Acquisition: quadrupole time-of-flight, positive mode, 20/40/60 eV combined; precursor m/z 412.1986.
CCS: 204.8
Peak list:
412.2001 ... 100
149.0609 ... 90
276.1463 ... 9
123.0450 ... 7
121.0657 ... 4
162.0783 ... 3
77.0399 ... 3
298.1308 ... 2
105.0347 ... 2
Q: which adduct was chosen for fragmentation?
[M+H]+
What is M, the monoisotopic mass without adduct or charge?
411.1907
Give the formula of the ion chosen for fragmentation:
C21H26N5O4+
Fragment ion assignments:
276.1463 C13H18N5O2+; 149.0609 C9H9O2+; 123.0450 C7H7O2+; 121.0657 C8H9O+
Formula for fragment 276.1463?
C13H18N5O2+
What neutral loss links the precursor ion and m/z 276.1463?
C8H8O2
What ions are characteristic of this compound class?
77.0399 = phenyl
What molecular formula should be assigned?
C21H25N5O4
What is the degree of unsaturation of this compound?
12
Which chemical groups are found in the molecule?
alcohol; aniline nitrogen; benzene ring; imidazole; pyrimidine
Give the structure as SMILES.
CN(Cc1ccc2c(c1)OCCO2)c1ncnc2c1ncn2C1CC(CO)(CO)C1
